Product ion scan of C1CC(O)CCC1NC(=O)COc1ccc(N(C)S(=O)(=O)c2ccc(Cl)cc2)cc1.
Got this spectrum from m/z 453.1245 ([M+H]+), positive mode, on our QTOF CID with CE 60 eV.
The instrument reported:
122.0608: 1.000
81.0699: 0.380
106.0652: 0.296
110.9995: 0.171
79.0547: 0.157
123.0682: 0.125
77.0387: 0.098
134.0592: 0.073
135.0687: 0.060
107.0756: 0.058
110.0967: 0.044
79.0519: 0.042
120.0455: 0.040
96.0815: 0.037
104.0488: 0.031
Ion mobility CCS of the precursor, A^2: 220.0
